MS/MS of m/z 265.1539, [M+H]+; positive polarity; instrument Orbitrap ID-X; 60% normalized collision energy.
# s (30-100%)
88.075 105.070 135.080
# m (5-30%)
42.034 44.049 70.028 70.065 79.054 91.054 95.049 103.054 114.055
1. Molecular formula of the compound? C14H20N2O3
2. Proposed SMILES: COc1cc(C)cc(CNC(=O)N2CCOCC2)c1
